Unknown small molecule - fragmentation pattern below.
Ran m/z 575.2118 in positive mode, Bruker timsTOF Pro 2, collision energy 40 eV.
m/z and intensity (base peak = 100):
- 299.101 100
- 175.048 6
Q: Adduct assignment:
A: [2M+Na]+
Q: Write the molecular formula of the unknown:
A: C14H16N2O4
Q: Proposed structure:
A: O=C(NC1CC(C(=O)O)C2CC12)c1ncoc1C1CC1
